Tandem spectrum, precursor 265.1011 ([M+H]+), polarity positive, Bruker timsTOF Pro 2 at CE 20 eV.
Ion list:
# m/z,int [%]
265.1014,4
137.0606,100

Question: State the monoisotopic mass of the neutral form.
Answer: 264.0932
Question: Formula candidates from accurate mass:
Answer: C13H13F5 (+0.3 ppm), C13H16N2O2S (+2.2 ppm), C14H17O3P (+8.7 ppm); 24 CHNOPSFCl formulas within 10 ppm
Question: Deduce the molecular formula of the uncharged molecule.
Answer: C13H16N2O2S
Question: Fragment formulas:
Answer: 137.0606 C8H9O2+
Question: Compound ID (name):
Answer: 2,4,5-trimethyl-N-[(4-methyl-1,3-thiazol-2-yl)methyl]furan-3-carboxamide
Question: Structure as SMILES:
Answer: Cc1csc(CNC(=O)c2c(C)oc(C)c2C)n1
